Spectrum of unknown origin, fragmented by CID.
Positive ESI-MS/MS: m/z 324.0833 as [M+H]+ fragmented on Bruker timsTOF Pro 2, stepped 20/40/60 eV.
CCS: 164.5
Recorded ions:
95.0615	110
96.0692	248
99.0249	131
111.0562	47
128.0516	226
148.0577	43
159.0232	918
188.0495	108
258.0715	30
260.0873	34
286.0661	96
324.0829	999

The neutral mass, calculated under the [M+H]+ assumption, is 324.0833 - 1.0073 = 323.0760 Da.
Formula: C11H15F2N3O4S, +2.8 ppm, RDBE 5 (one of 74 candidates at 10 ppm).
Assign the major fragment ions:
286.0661 C11H13FN3O3S+, loss of FH3O
148.0577 C6H8F2NO+, loss of C5H8N2O3S
96.0692 C5H8N2+, loss of C6H8F2NO4S
Best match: Cc1nn(C)cc1S(=O)(=O)N1CCC(F)(F)C(C(=O)O)C1 [C11H15F2N3O4S]
